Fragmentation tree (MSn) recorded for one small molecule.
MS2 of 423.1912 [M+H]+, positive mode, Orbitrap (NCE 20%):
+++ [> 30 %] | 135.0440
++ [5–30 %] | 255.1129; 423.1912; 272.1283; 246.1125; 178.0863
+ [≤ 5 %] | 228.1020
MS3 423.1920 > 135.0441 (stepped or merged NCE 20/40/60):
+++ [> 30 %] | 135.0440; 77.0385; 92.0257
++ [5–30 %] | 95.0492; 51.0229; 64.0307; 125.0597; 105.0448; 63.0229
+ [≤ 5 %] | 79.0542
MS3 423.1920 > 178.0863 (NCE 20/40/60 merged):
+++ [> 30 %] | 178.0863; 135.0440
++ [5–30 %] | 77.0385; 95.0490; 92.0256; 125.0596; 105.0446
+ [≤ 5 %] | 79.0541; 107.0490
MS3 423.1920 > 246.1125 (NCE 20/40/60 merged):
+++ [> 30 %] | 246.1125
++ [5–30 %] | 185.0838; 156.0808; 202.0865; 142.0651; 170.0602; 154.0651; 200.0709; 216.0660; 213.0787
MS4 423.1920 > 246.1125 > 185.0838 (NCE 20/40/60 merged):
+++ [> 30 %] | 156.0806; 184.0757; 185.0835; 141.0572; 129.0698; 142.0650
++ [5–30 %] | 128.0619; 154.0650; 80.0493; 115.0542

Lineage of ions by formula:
C24H27N2O5+ -(C16H20N2O3)-> C8H7O2+
C24H27N2O5+ -(C14H15NO3)-> C10H12NO2+
C24H27N2O5+ -(C10H11NO2)-> C14H16NO3+ -(C2H5O2)-> C12H11NO+
Q: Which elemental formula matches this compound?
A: C24H26N2O5
Q: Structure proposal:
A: c1cc2n(c1)CCN(C(=O)c1ccc(OC)cc1)C2c1cc(OC)c(OC)c(OC)c1
